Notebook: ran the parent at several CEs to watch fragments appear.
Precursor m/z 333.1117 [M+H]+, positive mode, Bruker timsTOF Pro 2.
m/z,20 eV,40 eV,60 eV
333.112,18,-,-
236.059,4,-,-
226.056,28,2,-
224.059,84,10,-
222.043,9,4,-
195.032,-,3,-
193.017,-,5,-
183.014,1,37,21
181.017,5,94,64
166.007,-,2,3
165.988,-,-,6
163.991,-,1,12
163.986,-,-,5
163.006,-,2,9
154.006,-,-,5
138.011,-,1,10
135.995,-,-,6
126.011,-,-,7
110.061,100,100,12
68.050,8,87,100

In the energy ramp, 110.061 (C6H8NO+) starts as the base peak and 68.050 (C4H6N+) ends as it.
1. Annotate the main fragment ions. 224.059 C10H11ClN3O+, 181.017 C8H6ClN2O+, 163.991 C8H3ClNO+, 110.061 C6H8NO+, 68.050 C4H6N+
2. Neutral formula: C16H17ClN4O2
3. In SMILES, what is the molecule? Cc1noc(C)c1CN(C)Cc1nc2ccc(Cl)cc2c(=O)[nH]1
